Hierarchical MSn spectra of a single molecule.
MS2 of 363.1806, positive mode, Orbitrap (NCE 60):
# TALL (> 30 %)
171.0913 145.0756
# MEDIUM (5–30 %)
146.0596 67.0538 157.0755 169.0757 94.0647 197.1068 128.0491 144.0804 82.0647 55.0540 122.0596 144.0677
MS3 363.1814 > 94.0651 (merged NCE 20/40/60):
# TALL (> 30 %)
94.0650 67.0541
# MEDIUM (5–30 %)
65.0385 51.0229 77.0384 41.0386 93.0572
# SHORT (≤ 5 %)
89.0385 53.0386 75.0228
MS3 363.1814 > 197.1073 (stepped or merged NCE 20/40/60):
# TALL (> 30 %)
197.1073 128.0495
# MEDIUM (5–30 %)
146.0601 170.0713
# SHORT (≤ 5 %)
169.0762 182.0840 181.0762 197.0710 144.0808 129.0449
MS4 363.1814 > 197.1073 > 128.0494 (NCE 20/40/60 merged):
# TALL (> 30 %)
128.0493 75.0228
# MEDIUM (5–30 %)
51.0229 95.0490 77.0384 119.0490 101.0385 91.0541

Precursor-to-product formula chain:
C21H23N4O2+ -(C15H15N3O2)-> C6H8N+
C21H23N4O2+ -(C8H10N2O2)-> C13H13N2+ -(C4H7N)-> C9H6N+
State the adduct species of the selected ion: [M+H]+
Formula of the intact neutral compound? C21H22N4O2
What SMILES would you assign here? O=C(c1onc2c1CCCC2)N1CCN(c2ccc3ccccc3n2)CC1
